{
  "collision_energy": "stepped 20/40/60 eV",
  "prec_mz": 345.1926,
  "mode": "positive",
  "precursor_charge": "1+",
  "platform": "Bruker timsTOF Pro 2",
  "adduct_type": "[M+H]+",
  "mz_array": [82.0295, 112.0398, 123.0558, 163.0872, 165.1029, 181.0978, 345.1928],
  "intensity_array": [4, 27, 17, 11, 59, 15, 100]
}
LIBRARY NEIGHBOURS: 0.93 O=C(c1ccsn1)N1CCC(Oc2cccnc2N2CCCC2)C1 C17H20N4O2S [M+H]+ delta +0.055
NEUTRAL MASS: 344.1848
FORMULA: C18H24N4O3
SMILES: COc1cc(CN2CCC(Oc3cccnc3N3CCCC3)C2)on1
